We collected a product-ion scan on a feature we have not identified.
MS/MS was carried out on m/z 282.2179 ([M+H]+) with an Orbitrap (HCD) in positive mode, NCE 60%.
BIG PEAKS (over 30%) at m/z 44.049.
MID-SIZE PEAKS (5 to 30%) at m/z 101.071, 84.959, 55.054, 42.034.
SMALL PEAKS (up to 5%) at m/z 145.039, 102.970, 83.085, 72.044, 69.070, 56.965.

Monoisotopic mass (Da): 281.2103. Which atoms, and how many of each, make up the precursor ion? C15H28N3O2+. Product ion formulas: 101.071 C4H9N2O+; 55.054 C4H7+; 44.049 C2H6N+; 42.034 C2H4N+. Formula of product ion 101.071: C4H9N2O+. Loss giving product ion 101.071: C11H19NO. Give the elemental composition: C15H27N3O2. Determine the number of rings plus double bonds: 4. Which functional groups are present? lactam, urea. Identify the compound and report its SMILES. CCCC1CCCCC1CNC(=O)N1CC(=O)N(C)C1.
